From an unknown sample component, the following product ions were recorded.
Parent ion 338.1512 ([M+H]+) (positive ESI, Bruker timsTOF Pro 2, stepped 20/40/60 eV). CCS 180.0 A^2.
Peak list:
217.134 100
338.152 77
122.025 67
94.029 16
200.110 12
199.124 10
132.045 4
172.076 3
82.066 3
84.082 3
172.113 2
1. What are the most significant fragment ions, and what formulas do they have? 217.134 C13H17N2O+, 122.025 C6H4NO2+, 94.029 C5H4NO+
2. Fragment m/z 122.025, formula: C6H4NO2+
3. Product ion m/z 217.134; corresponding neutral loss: C6H3NO2
4. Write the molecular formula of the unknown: C19H19N3O3
5. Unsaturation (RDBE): 12
6. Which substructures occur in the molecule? amide, lactam, phenol, benzene ring, pyridine, piperidine
7. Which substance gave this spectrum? 3-[1-(2-hydroxypyridine-3-carbonyl)piperidin-4-yl]-2,3-dihydro-1H-indol-2-one
8. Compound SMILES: O=C1Nc2ccccc2C1C1CCN(C(=O)c2cccnc2O)CC1
